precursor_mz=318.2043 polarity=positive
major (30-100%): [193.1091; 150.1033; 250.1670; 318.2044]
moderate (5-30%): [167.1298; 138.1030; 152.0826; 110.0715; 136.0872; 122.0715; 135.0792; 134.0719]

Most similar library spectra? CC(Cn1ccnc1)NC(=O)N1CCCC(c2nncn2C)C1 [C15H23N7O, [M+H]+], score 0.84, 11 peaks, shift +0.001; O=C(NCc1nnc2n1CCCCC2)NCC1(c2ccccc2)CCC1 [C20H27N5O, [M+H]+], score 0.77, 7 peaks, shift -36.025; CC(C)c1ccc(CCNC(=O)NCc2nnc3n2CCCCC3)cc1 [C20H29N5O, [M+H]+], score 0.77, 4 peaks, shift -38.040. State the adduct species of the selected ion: [M+H]+. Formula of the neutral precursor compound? C15H23N7O. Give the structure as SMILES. Cn1cnnc1C1CCCN(C(=O)NCCCn2ccnc2)C1. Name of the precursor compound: N-[3-(1H-imidazol-1-yl)propyl]-3-(4-methyl-4H-1,2,4-triazol-3-yl)piperidine-1-carboxamide. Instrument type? Bruker timsTOF Pro 2. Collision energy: stepped 20/40/60 eV. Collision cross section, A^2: 168.1.
